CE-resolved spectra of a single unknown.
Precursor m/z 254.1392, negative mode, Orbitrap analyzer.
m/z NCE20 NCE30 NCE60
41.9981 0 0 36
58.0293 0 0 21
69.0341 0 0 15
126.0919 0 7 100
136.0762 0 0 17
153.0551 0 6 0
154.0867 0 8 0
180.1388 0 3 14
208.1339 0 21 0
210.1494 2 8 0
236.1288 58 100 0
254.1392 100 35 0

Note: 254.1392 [C13H20NO4-] is the top peak at low CE, replaced by 126.0919 [C7H12NO-] once the energy is high.
Question: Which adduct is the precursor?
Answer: [M-H]-
Question: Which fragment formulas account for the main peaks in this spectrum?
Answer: 236.1288 C13H18NO3-, 208.1339 C12H18NO2-, 180.1388 C11H18NO-, 136.0762 C8H10NO-, 126.0919 C7H12NO-, 69.0341 C4H5O-, 58.0293 C2H4NO-, 41.9981 CNO-
Question: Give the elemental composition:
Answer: C13H21NO4
Question: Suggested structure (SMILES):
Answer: O=C(O)C1CCCC(C(=O)NCC2(CO)CC2)C1
